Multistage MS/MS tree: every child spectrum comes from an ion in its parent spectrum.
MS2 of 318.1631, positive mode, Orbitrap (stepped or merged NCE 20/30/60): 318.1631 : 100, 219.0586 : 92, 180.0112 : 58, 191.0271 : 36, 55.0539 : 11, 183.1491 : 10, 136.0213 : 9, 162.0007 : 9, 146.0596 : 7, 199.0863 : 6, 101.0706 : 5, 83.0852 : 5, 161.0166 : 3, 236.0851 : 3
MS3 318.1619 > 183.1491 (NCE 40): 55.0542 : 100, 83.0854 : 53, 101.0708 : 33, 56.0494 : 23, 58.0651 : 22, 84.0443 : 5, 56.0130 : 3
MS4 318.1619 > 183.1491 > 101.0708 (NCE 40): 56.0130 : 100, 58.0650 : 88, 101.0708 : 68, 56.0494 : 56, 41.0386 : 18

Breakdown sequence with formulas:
C17H24N3OS+ -(C7H5NS)-> C10H19N2O+ -(C6H10)-> C4H9N2O+
Precursor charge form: [M+H]+
What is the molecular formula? C17H23N3OS
Proposed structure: O=C(NCCCNC1CCCCC1)c1nc2ccccc2s1
